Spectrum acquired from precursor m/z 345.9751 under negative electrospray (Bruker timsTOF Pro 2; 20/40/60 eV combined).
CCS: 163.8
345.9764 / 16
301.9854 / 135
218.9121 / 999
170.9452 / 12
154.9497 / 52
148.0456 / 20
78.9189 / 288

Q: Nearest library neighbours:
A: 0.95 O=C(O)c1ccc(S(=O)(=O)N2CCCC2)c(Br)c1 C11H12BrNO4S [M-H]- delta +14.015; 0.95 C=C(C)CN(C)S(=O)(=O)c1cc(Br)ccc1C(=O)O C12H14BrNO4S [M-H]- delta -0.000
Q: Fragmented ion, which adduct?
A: [M-H]-
Q: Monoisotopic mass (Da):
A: 346.9827
Q: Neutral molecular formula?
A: C12H14BrNO4S
Q: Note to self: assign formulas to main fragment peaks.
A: 301.9854 C11H13BrNO2S-; 218.9121 C6H4BrO2S-; 154.9497 C6H4Br-; 78.9189 Br-
Q: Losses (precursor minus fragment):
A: CO2 (carbon dioxide) to 301.9854
Q: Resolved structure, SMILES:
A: CC1CCN(S(=O)(=O)c2cc(Br)ccc2C(=O)O)C1
